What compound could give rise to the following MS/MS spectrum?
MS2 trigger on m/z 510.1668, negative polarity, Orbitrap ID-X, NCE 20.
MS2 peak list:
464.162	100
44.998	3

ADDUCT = [M+HCOO]-
FORMULA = C28H23N3O4
SMILES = O=C1Nc2ccccc2C1C1CCN(C(=O)c2cccc(N3C(=O)c4ccccc4C3=O)c2)CC1
